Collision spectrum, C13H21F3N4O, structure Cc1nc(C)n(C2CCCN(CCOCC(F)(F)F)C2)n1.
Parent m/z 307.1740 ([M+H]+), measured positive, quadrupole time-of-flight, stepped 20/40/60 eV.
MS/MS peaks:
Dominant [>30%]: m/z 210.111
Intermediate [5-30%]: m/z 307.174 182.079 127.037 84.081
Minor [<5%]: m/z 156.064 110.097 83.010 82.065
CCS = 162.9
